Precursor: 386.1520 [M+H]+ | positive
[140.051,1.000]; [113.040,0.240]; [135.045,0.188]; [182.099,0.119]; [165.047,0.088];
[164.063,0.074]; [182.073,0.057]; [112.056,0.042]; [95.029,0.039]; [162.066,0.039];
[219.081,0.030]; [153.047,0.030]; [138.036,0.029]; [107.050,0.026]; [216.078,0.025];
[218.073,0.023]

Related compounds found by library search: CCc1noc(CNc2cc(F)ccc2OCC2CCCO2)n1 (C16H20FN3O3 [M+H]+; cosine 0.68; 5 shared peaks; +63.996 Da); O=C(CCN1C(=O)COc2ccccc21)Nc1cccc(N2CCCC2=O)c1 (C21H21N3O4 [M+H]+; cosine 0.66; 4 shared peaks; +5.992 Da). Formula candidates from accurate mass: C10H24ClF4N7S (+2.3 ppm), C20H20FN3O4 (+2.4 ppm), C18H28ClN3S2 (+8.8 ppm), C11H28N7O2PS2 (-9.4 ppm); 109 CHNOPSFCl formulas within 10 ppm. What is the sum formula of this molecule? C20H20FN3O4. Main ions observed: 182.099 C10H13FNO+; 140.051 C7H7FNO+; 113.040 C6H6FO+. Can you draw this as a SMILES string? CC(C)Oc1ccc(F)cc1NCc1noc(C2COc3ccccc3O2)n1. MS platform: Bruker timsTOF Pro 2. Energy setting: 40 eV. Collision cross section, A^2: 187.9.
